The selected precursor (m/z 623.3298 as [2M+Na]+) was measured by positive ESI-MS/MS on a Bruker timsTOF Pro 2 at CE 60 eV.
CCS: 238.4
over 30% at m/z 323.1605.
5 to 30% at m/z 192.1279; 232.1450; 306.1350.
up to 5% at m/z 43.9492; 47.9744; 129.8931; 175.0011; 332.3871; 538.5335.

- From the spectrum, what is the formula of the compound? C15H20N6O
- Annotated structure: Cc1cnc(CN2CCCC(c3cc(C(N)=O)[nH]n3)C2)cn1
